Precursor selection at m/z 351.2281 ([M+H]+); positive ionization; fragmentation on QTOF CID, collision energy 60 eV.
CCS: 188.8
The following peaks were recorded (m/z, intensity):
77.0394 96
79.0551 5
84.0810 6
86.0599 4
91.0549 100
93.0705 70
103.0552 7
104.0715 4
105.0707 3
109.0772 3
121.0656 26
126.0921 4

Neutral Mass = 350.2206
Fragments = 126.0921 C7H12NO+, 121.0656 C8H9O+, 103.0552 C8H7+, 93.0705 C7H9+, 91.0549 C7H7+, 84.0810 C5H10N+, 79.0551 C6H7+, 77.0394 C6H5+
Diagnostic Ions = 91.0549 = benzyl/tropylium, 77.0394 = phenyl
Formula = C19H30N2O4
Smiles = CN(C)C(=O)COCC1CN(Cc2ccc(CO)cc2)CC(C)(C)O1
